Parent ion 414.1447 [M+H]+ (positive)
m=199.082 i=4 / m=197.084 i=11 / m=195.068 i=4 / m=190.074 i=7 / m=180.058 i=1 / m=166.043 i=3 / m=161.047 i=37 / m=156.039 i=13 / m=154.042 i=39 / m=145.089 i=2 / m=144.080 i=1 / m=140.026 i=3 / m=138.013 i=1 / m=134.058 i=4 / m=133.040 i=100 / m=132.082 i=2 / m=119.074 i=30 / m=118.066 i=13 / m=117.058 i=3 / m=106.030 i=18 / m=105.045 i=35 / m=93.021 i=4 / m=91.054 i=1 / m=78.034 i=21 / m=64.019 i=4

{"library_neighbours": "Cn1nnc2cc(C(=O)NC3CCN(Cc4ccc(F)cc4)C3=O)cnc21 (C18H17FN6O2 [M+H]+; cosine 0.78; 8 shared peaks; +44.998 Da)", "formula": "C19H20ClN7O2", "precursor_ion": "C19H21ClN7O2+", "fragments": "197.084 C10H14ClN2+; 161.047 C7H5N4O+; 154.042 C8H9ClN+; 119.074 C8H9N+; 118.066 C8H8N+; 106.030 C6H4NO+; 105.045 C6H5N2+; 78.034 C5H4N+", "groups": "amide, aniline nitrogen, benzene ring, pyridine, piperazine, aryl chloride", "smiles": "Cn1nnc2cc(C(=O)NCC(=O)N3CCN(c4ccc(Cl)cc4)CC3)cnc21", "instrument": "Bruker timsTOF Pro 2", "collision_energy": "60 eV", "ccs": "198.9"}
